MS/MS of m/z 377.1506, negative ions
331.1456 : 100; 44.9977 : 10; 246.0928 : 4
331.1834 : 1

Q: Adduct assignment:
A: [M+HCOO]-
Q: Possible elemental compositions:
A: C12H22FN6O2P (-0.6 ppm), C10H25FN4O5S (-1.7 ppm), C8H19F3N8O3 (-2.5 ppm), C15H26Cl2N4 (-3.2 ppm), C18H21FN2O3 (-3.7 ppm); 25 CHNOPSFCl formulas within 5 ppm
Q: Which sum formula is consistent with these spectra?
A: C18H21FN2O3
Q: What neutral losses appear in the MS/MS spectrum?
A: CH2O2 (formic acid from the adduct) to 331.1456
Q: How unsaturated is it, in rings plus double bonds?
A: 9
Q: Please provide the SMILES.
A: Cc1cc(=O)c(OCc2ccccc2F)cn1CC(=O)NC(C)C
Q: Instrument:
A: Orbitrap ID-X
Q: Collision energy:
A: 15% (normalized)
